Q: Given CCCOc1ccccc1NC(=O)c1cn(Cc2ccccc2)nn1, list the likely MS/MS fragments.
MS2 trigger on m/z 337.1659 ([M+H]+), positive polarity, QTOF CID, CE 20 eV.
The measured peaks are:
strong (>30%): 91.054 [C7H7+] 281.165 337.166 [C19H21N4O2+]
medium (5-30%): 120.045 [C7H6NO+] 120.081 [C8H10N+] 130.066 [C9H8N+] 158.061 [C10H8NO+] 176.059 186.067 [C10H8N3O+] 218.106 266.105 295.120 [C16H15N4O2+]
